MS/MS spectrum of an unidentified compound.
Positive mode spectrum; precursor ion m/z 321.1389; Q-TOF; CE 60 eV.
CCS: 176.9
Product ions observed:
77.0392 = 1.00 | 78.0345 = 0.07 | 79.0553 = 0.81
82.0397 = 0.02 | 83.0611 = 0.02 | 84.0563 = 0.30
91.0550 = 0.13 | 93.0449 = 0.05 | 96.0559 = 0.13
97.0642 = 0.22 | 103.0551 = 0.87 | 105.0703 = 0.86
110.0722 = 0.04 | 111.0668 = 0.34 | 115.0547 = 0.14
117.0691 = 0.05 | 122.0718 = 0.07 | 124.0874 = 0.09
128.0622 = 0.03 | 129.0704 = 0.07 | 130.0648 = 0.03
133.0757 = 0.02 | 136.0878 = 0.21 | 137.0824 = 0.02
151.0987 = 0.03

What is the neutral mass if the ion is [M+H]+? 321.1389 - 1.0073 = 320.1316 Da.
Accurate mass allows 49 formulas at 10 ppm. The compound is C15H20N4O2S (+2.9 ppm, 8 rings plus double bonds).
Consistent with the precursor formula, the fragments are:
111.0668 C4H7N4+, loss of C11H14O2S
105.0703 C8H9+, loss of C7H12N4O2S
103.0551 C8H7+, loss of C7H14N4O2S
79.0553 C6H7+, loss of C9H14N4O2S
77.0392 C6H5+, loss of C9H16N4O2S; phenyl
Annotated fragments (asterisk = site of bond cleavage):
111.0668 *NCc1nnc(C)n1*
105.0703 *c1cccc(CC)c1
103.0551 *c1cccc(CC)c1
79.0553 *c1cccc(*)c1
The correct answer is N-[(4-cyclopropyl-5-methyl-4H-1,2,4-triazol-3-yl)methyl]-3-ethylbenzene-1-sulfonamide, C15H20N4O2S, SMILES CCc1cccc(S(=O)(=O)NCc2nnc(C)n2C2CC2)c1.
